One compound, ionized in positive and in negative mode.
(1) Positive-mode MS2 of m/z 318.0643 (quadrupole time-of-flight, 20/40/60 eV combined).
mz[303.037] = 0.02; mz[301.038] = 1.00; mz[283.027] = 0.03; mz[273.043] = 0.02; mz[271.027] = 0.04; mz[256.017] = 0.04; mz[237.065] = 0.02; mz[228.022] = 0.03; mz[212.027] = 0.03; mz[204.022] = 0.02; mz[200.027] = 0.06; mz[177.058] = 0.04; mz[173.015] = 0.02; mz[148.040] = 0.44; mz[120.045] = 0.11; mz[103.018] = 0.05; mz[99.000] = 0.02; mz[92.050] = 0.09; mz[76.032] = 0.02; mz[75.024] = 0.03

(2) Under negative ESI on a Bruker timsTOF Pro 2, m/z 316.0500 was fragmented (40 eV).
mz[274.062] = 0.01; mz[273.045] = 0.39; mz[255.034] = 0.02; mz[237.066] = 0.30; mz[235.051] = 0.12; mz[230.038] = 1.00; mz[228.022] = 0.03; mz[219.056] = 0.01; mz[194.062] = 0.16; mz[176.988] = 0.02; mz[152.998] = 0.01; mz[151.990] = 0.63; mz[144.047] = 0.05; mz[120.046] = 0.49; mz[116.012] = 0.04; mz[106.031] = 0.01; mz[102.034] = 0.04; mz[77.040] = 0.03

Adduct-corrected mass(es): 317.0570 from 318.0643 as [M+H]+; 317.0573 from 316.0500 as [M-H]-.
Formula: C15H12ClN3O3
Fragments: from the [M+H]+ precursor, 301.038 C15H10ClN2O3+; 200.027 C12H7ClN+; 148.040 C8H6NO2+; 120.045 C7H6NO+; 92.050 C6H6N+
Smiles: NC(=O)c1cccc(C(=O)Nc2ccc(Cl)c(C(N)=O)c2)c1
